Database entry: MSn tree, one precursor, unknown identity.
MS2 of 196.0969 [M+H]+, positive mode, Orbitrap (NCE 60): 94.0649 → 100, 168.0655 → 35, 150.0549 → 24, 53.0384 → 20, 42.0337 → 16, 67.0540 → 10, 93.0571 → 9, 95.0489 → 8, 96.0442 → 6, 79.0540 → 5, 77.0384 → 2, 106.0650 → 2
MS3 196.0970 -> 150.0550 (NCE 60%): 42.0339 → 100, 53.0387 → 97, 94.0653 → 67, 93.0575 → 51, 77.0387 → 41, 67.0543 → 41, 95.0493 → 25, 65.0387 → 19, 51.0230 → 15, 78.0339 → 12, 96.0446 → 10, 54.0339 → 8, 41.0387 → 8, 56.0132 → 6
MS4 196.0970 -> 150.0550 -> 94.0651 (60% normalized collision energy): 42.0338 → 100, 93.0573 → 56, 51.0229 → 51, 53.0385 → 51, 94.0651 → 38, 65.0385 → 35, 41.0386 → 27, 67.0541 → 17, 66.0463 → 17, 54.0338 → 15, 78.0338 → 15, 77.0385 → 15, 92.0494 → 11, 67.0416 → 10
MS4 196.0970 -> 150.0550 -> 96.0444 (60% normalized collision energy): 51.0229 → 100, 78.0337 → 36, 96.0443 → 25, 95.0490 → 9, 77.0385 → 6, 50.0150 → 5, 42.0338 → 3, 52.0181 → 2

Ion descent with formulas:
C10H14NO3+ -(C2H6O)-> C8H8NO2+ -(C2O2)-> C6H8N+
C10H14NO3+ -(C2H6O)-> C8H8NO2+ -(C3H2O)-> C5H6NO+
Deduce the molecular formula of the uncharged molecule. C10H13NO3. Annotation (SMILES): CCn1c(C)cc(C)c(C(=O)O)c1=O.
